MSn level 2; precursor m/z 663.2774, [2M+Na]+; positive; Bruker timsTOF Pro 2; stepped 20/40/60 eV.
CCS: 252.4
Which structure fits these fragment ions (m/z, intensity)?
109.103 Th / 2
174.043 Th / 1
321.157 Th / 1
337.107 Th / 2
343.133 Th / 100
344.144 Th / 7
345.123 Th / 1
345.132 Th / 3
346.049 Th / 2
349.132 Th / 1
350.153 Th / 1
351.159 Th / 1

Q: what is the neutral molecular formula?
C16H18F2N4O
Rings/DBs:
9
Present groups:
urea, benzene ring, pyrazole
Predicted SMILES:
O=C(Nc1cnn(CC(F)F)c1)NC1(c2ccccc2)CCC1
